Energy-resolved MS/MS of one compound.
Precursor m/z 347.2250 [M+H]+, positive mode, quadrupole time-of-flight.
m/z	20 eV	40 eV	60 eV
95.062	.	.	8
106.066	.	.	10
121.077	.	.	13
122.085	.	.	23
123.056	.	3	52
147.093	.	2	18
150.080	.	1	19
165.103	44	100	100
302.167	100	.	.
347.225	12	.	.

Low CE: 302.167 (C17H21FN3O+) most intense. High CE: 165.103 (C9H13N2O+) most intense.
Q: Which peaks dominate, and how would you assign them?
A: 302.167 C17H21FN3O+; 165.103 C9H13N2O+; 150.080 C8H10N2O+; 123.056 C6H7N2O+
Q: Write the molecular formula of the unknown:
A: C19H27FN4O
Q: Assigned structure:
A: CN(C)C(CNC(=O)c1cn(C)nc1C(C)(C)C)c1ccc(F)cc1
